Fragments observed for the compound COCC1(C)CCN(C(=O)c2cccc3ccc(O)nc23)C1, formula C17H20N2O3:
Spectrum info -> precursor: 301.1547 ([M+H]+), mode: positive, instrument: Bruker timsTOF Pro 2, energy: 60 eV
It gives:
89.0386 (444)
116.0498 (1000)
144.0447 (81)
172.0399 (169)
CCS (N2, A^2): 169.6
